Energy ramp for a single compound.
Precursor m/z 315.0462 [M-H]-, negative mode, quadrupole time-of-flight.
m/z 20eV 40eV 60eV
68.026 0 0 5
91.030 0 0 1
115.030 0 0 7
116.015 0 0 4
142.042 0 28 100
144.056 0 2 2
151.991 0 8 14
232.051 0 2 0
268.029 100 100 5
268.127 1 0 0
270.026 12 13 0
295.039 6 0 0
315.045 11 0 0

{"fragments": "151.991 C7H3ClNO-, 142.042 C8H4N3-", "formula": "C15H10ClFN4O", "smiles": "O=C(Nc1ccc(Cl)cc1F)c1ccc(-n2cncn2)cc1"}
